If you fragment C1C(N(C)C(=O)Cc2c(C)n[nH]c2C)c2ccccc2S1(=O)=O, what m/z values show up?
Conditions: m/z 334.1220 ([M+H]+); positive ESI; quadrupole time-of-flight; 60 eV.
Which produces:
(68.0504 8.4) "C4H6N+"
(77.0390 18.6) "C6H5+"
(103.0549 21.8) "C8H7+"
(109.0765 100.0) "C6H9N2+"
